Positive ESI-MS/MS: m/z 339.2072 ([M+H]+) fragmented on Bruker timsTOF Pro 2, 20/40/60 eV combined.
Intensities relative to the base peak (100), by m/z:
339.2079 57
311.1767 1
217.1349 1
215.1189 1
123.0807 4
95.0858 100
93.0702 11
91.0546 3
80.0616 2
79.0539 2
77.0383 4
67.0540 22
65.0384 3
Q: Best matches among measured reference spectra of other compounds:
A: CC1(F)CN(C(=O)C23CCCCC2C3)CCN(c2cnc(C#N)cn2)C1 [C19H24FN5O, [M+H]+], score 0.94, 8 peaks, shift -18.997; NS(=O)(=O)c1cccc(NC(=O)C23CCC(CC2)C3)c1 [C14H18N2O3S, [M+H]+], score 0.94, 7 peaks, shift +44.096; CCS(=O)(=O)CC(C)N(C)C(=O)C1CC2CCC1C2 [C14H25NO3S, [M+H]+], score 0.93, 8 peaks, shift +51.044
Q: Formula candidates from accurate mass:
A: C21H26N2O2 (+1.5 ppm), C13H30N4O4S (+3.4 ppm), C19H25F3N2 (+8.7 ppm); 31 CHNOPSFCl formulas within 10 ppm
Q: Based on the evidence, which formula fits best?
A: C21H26N2O2
Q: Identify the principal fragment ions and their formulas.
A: 123.0807 C8H11O+, 95.0858 C7H11+, 93.0702 C7H9+, 91.0546 C7H7+, 77.0383 C6H5+, 67.0540 C5H7+
Q: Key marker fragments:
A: 77.0383 = phenyl
Q: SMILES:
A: C=CCC1(C(=O)N2CCC(c3nc4cccc(C)c4o3)CC2)CCC1
Q: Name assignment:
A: 7-methyl-2-{1-[1-(prop-2-en-1-yl)cyclobutanecarbonyl]piperidin-4-yl}-1,3-benzoxazole
